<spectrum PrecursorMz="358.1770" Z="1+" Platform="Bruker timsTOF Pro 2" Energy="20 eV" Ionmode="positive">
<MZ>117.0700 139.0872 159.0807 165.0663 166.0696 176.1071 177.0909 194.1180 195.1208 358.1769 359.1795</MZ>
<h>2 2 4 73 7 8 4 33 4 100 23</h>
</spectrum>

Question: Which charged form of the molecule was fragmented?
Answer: [M+H]+
Question: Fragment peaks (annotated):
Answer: 194.1180 C11H16NO2+, 177.0909 C11H13O2+, 176.1071 C11H14NO+, 165.0663 C8H9N2O2+, 159.0807 C11H11O+
Question: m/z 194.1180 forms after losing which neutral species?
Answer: C8H8N2O2
Question: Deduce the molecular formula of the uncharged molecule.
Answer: C19H23N3O4
Question: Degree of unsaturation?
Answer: 10
Question: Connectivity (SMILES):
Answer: Cc1cc(=O)n(C)cc1NC(=O)NC(CCC(=O)O)Cc1ccccc1
